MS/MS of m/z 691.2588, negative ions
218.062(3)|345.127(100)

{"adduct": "[2M-H]-", "formula": "C18H19FN2O4", "groups": "carboxylic acid, amide, benzene ring, morpholine, aryl fluoride", "smiles": "Cn1c(C(=O)N2CCOC(C)(C(=O)O)C2)ccc1-c1ccc(F)cc1", "instrument": "Bruker timsTOF Pro 2", "collision_energy": "stepped 20/40/60 eV", "ccs": "251.1"}
